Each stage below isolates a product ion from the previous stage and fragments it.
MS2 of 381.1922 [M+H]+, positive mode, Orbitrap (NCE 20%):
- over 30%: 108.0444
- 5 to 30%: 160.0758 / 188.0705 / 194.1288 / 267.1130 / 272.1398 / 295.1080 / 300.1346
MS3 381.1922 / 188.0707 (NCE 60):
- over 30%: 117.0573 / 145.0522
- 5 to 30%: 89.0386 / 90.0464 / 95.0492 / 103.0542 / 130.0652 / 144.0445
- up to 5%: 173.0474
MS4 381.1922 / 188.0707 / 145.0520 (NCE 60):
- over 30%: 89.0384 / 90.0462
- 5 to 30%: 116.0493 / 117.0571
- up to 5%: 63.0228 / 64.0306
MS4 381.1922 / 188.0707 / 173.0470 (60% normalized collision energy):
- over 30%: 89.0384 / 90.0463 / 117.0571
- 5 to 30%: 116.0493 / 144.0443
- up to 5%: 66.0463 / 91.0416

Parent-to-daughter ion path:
C21H25N4O3+, minus C10H15N3O gives C11H10NO2+, minus C2H3O gives C9H7NO+
C21H25N4O3+, minus C10H15N3O gives C11H10NO2+, minus CH3 gives C10H7NO2+
Formula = C21H24N4O3
Smiles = COc1ccc2[nH]cc(CC(=O)N3CCN(C(=O)c4cccn4C)CC3)c2c1
